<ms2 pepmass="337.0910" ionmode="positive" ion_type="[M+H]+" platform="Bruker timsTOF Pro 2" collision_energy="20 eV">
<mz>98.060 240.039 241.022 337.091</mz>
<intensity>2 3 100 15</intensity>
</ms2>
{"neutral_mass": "336.0834", "precursor_ion": "C15H12F3N4O2+", "formula": "C15H11F3N4O2", "rdbe": "11", "groups": "benzene ring, trifluoromethyl", "smiles": "FC(F)(F)c1nc(-c2ccc(-c3nc(CC4CC4)no3)cc2)no1"}
